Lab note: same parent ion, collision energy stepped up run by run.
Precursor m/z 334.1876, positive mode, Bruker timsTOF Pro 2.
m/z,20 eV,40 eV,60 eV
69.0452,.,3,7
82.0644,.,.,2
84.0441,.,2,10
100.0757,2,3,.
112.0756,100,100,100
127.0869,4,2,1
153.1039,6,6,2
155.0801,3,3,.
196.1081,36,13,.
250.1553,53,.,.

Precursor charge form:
[M+H]+
Which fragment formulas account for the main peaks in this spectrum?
250.1553 C13H20N3O2+, 196.1081 C9H14N3O2+, 112.0756 C6H10NO+, 84.0441 C4H6NO+
Formula:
C16H23N5O3
Tentative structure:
C1CCC(c2noc(CN3CCOC(C)C3c3nc(C)no3)n2)C1
